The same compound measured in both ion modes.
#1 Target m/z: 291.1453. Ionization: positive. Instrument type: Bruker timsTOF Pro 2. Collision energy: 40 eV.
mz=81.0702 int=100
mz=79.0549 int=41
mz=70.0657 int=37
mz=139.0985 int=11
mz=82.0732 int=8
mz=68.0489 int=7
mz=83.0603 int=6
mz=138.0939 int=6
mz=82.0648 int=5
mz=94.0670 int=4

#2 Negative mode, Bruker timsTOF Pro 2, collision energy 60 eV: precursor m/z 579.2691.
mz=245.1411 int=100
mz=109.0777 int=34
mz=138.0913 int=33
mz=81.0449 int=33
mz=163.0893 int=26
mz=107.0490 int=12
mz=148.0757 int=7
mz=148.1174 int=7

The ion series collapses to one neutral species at 290.1380 from 291.1453 as [M+H]+, 290.1382 from 579.2691 as [2M-H]-.
Determine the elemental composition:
C14H18N4O3
Annotate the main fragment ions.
from the [M+H]+ precursor, 139.0985 C6H11N4+; 81.0702 C6H9+; 79.0549 C6H7+; 70.0657 C4H8N+; 68.0489 C4H6N+
Identify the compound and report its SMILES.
O=C(O)c1cn(C2CCN(C(=O)C3CC=CCC3)C2)nn1
